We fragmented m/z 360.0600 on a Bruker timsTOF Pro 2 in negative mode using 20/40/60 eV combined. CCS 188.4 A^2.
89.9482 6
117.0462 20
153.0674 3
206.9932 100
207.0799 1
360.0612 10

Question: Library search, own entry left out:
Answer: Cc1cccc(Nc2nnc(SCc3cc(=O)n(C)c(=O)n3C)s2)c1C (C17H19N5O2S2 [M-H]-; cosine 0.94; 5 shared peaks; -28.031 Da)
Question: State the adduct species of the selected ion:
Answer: [M-H]-
Question: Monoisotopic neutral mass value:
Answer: 361.0667
Question: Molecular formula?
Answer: C15H15N5O2S2
Question: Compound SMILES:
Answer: Cn1c(CSc2nnc(Nc3ccccc3)s2)cc(=O)n(C)c1=O
